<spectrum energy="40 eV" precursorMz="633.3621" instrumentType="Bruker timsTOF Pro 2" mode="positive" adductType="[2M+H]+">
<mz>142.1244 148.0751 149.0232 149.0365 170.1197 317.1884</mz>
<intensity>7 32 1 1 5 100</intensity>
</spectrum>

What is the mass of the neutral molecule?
316.1787
Best-matching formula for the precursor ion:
C36H49N4O6+
Fragment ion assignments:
148.0751 C9H10NO+; 142.1244 C8H16NO+
Looking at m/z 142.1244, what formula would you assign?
C8H16NO+
What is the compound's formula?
C18H24N2O3
Rings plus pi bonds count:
8
Moieties:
amide, secondary amine, benzene ring, pyrrolidine
Elucidated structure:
O=C(C1NCCOc2ccccc21)N1CCC2(CCOCC2)C1
